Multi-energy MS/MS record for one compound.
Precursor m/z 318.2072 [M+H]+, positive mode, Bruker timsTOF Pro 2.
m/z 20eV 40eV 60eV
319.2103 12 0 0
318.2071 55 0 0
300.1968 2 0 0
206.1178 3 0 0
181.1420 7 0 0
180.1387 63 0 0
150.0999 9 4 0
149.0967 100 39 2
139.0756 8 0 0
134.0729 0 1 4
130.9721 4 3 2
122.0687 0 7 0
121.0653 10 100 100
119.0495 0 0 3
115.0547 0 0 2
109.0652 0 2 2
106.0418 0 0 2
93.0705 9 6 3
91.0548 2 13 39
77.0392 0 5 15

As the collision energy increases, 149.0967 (C10H13O+) gives way to 121.0653 (C8H9O+) as the dominant ion.
FRAGMENTS: 180.1387 C11H18NO+, 149.0967 C10H13O+, 121.0653 C8H9O+, 91.0548 C7H7+, 77.0392 C6H5+
FORMULA: C19H27NO3
SMILES: COc1ccc(CC(C)N(C)C(=O)C2CC23CCOCC3)cc1
